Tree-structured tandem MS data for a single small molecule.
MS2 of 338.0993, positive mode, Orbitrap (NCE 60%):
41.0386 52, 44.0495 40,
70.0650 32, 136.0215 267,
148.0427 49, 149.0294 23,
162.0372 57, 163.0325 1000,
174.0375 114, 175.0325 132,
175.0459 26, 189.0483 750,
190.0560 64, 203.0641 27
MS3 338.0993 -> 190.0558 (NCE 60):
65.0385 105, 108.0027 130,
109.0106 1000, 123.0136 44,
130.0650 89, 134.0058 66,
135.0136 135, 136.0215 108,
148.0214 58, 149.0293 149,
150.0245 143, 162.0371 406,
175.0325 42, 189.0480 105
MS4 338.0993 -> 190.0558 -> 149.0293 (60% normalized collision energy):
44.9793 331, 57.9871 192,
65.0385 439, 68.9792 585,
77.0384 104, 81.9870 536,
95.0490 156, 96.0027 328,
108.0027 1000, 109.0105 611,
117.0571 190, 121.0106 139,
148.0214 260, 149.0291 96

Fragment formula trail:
C15H20N3O2S2+ -(C5H10NO2S)-> C10H10N2S+ -(C2H3N)-> C8H7NS+
1. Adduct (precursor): [M+H]+
2. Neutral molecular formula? C15H19N3O2S2
3. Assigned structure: CN(CC1CN(c2nc3ccccc3s2)C1)S(=O)(=O)C1CC1
4. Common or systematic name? N-{[1-(1,3-benzothiazol-2-yl)azetidin-3-yl]methyl}-N-methylcyclopropanesulfonamide
